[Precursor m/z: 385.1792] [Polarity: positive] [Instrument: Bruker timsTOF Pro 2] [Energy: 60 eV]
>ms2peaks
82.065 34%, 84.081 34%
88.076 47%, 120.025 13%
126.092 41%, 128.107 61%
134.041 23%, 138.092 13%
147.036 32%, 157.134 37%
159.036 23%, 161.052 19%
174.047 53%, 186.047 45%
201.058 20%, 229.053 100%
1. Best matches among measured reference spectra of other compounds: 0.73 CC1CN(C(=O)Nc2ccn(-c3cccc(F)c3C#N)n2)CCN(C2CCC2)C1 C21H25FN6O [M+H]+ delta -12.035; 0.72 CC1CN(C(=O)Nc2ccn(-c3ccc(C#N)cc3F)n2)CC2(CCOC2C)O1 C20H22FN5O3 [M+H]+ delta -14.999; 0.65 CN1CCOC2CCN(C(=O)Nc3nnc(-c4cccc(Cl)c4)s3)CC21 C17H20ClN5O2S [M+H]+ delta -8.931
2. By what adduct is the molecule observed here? [M+H]+
3. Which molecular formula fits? C19H21FN6O2
4. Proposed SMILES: c1(-n2ccc(NC(=O)N3CCC4OCCN(C)C4C3)n2)cccc(F)c1C#N
5. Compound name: N-[1-(2-cyano-3-fluorophenyl)-1H-pyrazol-3-yl]-4-methyl-octahydro-2H-pyrido[4,3-b][1,4]oxazine-6-carboxamide
